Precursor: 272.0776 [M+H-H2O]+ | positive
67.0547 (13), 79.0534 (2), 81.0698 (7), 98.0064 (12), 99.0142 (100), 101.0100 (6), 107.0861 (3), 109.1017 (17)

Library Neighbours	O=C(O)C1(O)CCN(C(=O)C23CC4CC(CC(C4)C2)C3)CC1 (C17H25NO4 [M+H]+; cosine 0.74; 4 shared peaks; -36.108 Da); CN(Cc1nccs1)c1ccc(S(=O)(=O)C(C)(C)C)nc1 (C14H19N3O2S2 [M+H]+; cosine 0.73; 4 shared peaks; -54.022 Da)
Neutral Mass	289.0806
Formula	C12H19NO3S2
Fragments	109.1017 C8H13+, 99.0142 C4H5NS+, 98.0064 C4H4NS+, 81.0698 C6H9+, 67.0547 C5H7+
Smiles	CC1CCC(O)(CS(=O)(=O)Cc2nccs2)CC1
Instrument	Bruker timsTOF Pro 2
Collision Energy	40 eV
Ccs	162.8
